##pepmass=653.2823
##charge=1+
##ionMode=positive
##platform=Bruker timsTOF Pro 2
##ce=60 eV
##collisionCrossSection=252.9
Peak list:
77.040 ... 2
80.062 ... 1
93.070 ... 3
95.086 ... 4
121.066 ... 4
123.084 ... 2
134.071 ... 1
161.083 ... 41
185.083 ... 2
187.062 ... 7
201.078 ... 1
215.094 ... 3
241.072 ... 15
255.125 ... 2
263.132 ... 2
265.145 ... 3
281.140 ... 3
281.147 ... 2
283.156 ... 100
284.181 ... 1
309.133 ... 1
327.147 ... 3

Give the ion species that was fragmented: [2M+H]+
From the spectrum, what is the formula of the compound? C17H18N4O3
Report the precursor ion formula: C34H37N8O6+
Label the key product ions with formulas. 327.147 C17H19N4O3+, 283.156 C16H19N4O+, 281.140 C16H17N4O+, 241.072 C12H9N4O2+, 187.062 C9H7N4O+, 161.083 C8H9N4+, 121.066 C8H9O+, 95.086 C7H11+
Compound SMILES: O=C(O)C1(C(=O)Nc2cccc(-c3nnc[nH]3)c2)CC2(CCC2)C1
Compound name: 2-{[3-(4H-1,2,4-triazol-3-yl)phenyl]carbamoyl}spiro[3.3]heptane-2-carboxylic acid
